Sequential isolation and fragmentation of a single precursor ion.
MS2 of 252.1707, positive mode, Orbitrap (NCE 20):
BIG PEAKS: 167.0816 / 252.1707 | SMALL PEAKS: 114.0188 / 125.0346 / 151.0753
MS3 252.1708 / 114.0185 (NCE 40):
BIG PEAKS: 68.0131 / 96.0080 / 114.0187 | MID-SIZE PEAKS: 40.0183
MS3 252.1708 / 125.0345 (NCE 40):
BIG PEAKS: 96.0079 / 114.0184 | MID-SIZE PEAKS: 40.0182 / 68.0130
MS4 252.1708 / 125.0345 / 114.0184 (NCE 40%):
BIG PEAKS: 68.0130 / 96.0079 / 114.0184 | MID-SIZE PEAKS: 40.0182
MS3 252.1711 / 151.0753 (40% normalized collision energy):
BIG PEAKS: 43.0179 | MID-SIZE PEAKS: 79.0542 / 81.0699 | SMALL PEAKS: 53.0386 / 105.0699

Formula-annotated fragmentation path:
C13H22N3O2+, minus C8H17N gives C5H5N2O2+
{"adduct": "[M+H]+", "formula": "C13H21N3O2", "smiles": "CC(CNC(=O)c1cocn1)CN1CCCCC1"}
